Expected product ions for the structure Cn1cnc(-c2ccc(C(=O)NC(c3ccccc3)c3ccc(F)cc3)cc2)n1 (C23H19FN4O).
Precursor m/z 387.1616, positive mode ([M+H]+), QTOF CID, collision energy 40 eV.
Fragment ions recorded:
185.077: 999 (C13H10F+) / 165.071: 337 / 183.061: 68 (C13H8F+) / 159.080: 20
CCS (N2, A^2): 200.7
